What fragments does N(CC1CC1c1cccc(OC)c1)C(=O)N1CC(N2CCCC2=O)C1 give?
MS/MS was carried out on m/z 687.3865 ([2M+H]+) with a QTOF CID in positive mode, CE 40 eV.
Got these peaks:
MAJOR [> 30 %]:
344.197
MODERATE [5–30 %]:
196.108	184.108	167.083	161.096	141.102
MINOR [≤ 5 %]:
259.146	184.112	161.093	99.056	86.059
Ion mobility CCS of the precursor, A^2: 254.4
